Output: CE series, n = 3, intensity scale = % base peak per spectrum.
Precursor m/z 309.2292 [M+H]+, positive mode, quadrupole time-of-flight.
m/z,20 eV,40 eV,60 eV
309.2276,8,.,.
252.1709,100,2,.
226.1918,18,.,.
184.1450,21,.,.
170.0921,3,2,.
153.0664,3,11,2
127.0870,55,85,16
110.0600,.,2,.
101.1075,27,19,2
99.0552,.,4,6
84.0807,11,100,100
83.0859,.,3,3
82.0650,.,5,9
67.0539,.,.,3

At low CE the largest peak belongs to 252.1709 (C13H22N3O2+); by high CE, 84.0807 (C5H10N+) is largest.
{"formula": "C16H28N4O2", "smiles": "C(=C)CNC(=O)NC1CCN(C(=O)NC2CCCCC2)CC1"}
